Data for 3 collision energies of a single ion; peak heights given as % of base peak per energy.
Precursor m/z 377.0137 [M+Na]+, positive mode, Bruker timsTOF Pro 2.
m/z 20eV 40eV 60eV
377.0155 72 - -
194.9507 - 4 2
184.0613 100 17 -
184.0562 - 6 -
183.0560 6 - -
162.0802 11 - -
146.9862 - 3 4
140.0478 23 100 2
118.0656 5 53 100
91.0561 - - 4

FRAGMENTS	118.0656 C8H8N+
FORMULA	C15H12ClFN2O3S
SMILES	NC(=O)C1Cc2ccccc2N1S(=O)(=O)c1ccc(Cl)cc1F
